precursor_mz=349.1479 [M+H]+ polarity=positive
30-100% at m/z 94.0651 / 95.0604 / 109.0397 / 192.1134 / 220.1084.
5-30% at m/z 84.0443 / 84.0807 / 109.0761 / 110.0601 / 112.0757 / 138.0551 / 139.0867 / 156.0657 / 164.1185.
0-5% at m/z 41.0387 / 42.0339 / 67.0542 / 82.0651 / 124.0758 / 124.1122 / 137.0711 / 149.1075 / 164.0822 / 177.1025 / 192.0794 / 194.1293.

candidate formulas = C20H20N4S (-0.7 ppm), C10H25ClN4O7 (-1.6 ppm), C17H18F2N4O2 (+2.4 ppm), C17H27ClFO2P (-4.3 ppm); 37 CHNOPSFCl formulas within 5 ppm
formula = C17H18F2N4O2
precursor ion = C17H19F2N4O2+
fragments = 220.1084 C11H14N3O2+, 192.1134 C10H14N3O+, 112.0757 C6H10NO+, 109.0761 C6H9N2+, 109.0397 C5H5N2O+, 95.0604 C5H7N2+, 94.0651 C6H8N+, 84.0807 C5H10N+
name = 3-(3-cyclopropyl-1,2,4-oxadiazol-5-yl)-N-(2,5-difluorophenyl)piperidine-1-carboxamide
smiles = O=C(Nc1cc(F)ccc1F)N1CCCC(c2nc(C3CC3)no2)C1
instrument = Orbitrap ID-X
collision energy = NCE 30
